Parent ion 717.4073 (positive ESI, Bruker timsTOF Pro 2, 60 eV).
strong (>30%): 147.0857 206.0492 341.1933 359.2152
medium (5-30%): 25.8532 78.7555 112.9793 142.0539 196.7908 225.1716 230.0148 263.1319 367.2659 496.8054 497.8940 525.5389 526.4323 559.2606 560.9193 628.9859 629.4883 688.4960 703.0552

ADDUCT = [2M+H]+
NEUTRAL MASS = 358.2005
FORMULA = C19H26N4O3
SMILES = c1(O)cccc2c1CCCC2C(=O)NC(C)(C)c1noc(CN(C)C)n1
